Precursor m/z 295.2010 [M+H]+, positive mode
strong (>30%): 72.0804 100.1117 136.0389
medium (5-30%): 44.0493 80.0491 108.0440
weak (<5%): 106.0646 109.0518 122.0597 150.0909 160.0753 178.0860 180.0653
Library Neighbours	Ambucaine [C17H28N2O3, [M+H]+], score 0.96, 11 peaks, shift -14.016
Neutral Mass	294.1943
Formula	C16H26N2O3
Class	Benzoic acids and derivatives
Name	Propoxycaine
Smiles	CCCOc1cc(N)ccc1C(=O)OCCN(CC)CC
Instrument	Orbitrap ID-X
Collision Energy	NCE 60%
